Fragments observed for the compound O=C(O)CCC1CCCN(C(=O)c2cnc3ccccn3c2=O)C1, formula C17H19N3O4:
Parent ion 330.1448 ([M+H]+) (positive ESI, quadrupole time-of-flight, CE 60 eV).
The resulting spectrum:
78.034 999
96.045 32
96.082 52
105.045 365
119.061 25
147.056 51
173.036 76
Ion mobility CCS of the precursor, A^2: 172.9
